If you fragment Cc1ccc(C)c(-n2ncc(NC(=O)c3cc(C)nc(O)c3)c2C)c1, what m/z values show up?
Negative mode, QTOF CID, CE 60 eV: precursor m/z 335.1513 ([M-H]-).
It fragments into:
BEGIN PEAKS
108.045/1.00 = C6H6NO-;
80.050/0.65 = C5H6N-;
155.062/0.57;
173.036/0.51;
133.041/0.47 = C7H5N2O-;
130.067/0.30;
157.077/0.27;
161.035/0.24;
187.051/0.11;
188.061/0.10;
185.069/0.10;
107.037/0.09;
199.090/0.08 = C12H11N2O-;
162.043/0.07;
144.082/0.07;
171.093/0.06 = C11H11N2-
END PEAKS
CCS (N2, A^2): 194.4
